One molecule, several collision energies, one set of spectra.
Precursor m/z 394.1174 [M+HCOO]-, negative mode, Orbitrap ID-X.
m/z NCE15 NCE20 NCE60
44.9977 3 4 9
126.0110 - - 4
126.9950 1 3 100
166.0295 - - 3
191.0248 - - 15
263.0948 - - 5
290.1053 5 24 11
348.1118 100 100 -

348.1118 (C17H19ClN3O3-) dominates at low energy and 126.9950 (C6H4ClO-) at high energy.
Question: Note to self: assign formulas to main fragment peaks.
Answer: 348.1118 C17H19ClN3O3-, 290.1053 C15H17ClN3O-, 126.9950 C6H4ClO-
Question: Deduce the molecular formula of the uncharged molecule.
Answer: C17H20ClN3O3
Question: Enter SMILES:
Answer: O=C(COc1ccc(Cl)cc1)Nc1cnn(CC2CCOCC2)c1
